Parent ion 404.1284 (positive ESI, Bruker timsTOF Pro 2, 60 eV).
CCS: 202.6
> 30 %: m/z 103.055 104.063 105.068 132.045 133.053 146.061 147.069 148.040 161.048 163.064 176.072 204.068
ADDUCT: [M+H]+
FORMULA: C19H21N3O5S
SMILES: COc1cc(OC)c2[nH]c(C(=O)NC(C)c3cccc(S(N)(=O)=O)c3)cc2c1
